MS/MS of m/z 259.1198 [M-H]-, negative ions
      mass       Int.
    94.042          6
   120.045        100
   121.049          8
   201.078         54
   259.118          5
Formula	C13H16N4O2
Smiles	CC(O)Cn1cc(CNC(=O)c2ccccc2)nn1
Instrument	Bruker timsTOF Pro 2
Collision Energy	20 eV
Ccs	163.2
